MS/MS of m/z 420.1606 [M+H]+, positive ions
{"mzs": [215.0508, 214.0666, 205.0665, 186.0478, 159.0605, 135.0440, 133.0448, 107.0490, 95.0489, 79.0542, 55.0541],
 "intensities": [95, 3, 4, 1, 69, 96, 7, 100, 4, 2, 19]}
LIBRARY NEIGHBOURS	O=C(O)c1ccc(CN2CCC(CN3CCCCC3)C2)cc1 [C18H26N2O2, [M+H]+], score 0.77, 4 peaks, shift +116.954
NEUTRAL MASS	419.1533
FORMULA	C25H22FNO4
FRAGMENTS	215.0508 C13H8FO2+; 159.0605 C11H8F+; 135.0440 C8H7O2+; 107.0490 C7H7O+; 95.0489 C6H7O+; 55.0541 C4H7+
SMILES	O=C(O)c1ccc(CN(CC2CC2)C(=O)c2ccc(Oc3ccccc3F)cc2)cc1
INSTRUMENT	Orbitrap ID-X
COLLISION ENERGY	NCE 60
